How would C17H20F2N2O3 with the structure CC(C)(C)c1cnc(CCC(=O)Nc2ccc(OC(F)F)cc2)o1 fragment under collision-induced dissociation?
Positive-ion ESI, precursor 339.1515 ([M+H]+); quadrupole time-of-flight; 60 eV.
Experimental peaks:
- TALL: 98.097 79.055 196.058 81.071 134.097 95.030
- MEDIUM: 77.039 96.081 100.040 106.066 94.066 91.055 146.061 143.031 120.082 81.057 108.045 110.097 107.086
Ion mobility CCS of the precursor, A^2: 189.5
